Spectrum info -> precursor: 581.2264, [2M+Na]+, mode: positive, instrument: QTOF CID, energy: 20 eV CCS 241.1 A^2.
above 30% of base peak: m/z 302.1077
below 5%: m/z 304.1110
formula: C14H15F2N3O
precursor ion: C28H30F4N6NaO2+
